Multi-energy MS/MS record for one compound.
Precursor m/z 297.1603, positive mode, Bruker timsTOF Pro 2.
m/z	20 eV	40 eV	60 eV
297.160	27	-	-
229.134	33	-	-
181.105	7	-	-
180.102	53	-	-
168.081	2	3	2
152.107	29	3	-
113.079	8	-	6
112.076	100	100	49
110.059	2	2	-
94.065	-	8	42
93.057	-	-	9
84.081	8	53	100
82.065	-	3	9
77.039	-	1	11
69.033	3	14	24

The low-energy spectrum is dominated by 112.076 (C6H10NO+), the high-energy spectrum by 84.081 (C5H10N+).
adduct: [M+H]+
formula: C18H20N2O2
smiles: C#Cc1cccc(NC(=O)C2CCN(C(=O)C3CC3)CC2)c1
